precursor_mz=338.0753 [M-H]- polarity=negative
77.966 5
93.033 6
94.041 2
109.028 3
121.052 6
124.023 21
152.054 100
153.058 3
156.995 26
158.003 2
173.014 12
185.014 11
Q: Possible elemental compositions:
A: C13H17N5O2S2 (+0.6 ppm), C8H17F4N5OS2 (+4.5 ppm), C9H19F2NO8S (+7.8 ppm); 90 CHNOPSFCl formulas within 10 ppm
Q: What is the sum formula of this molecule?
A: C13H17N5O2S2
Q: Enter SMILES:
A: c12nc(CCNS(=O)(=O)c3cnc(N)nc3)sc1CCCC2
Q: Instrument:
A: Bruker timsTOF Pro 2
Q: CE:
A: 40 eV
Q: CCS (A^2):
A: 180.1
